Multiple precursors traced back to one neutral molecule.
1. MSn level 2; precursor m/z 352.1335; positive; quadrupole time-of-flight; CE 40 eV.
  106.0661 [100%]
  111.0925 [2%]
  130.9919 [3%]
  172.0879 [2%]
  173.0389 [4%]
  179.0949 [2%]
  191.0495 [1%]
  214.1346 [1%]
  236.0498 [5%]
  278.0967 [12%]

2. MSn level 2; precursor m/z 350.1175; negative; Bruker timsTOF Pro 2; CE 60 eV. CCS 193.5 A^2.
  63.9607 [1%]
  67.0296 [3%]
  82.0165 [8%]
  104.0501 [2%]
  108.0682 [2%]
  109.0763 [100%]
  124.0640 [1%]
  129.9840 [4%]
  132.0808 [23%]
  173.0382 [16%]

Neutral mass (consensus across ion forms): 351.1262 from 352.1335 as [M+H]+; 351.1248 from 350.1175 as [M-H]-
Molecular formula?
C16H21N3O4S
What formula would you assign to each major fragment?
from the [M-H]- precursor, 173.0382 C6H9N2O2S-; 132.0808 C9H10N-; 129.9840 C3H2N2O2S-; 109.0763 C6H9N2-; 67.0296 C3H3N2-
Which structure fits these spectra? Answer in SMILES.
CC(Cc1ccc(NS(=O)(=O)c2cn(C(C)C)cn2)cc1)C(=O)O
